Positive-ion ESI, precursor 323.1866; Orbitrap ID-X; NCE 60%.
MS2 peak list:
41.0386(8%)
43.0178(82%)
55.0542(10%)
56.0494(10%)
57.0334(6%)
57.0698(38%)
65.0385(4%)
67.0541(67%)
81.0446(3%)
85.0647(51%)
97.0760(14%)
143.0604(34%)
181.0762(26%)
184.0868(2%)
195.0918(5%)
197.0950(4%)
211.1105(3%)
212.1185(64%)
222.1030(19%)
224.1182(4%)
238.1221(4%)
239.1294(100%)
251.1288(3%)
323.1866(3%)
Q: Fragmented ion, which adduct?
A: [M+H]+
Q: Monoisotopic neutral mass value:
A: 322.1794
Q: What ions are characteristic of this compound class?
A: 57.0698 = butyl cation
Q: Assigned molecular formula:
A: C19H22N4O
Q: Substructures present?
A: aniline nitrogen; benzene ring; pyrazole; pyrimidine
Q: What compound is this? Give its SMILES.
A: Cc1nc2c(-c3ccccc3)cnn2c(NCC2CCCO2)c1C
